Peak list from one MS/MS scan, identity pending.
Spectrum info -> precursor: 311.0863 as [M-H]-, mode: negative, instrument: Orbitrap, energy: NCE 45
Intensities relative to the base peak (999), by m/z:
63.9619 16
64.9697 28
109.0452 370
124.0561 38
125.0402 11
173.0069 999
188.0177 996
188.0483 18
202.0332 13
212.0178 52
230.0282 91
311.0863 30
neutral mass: 312.0944
precursor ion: C14H16FN2O3S-
fragments: 109.0452 C7H6F-
formula: C14H17FN2O3S
rdbe: 7
groups: alcohol; sulfonamide; benzene ring; aryl fluoride
smiles: Cc1cc(F)ccc1S(=O)(=O)NCC(O)c1cccn1C
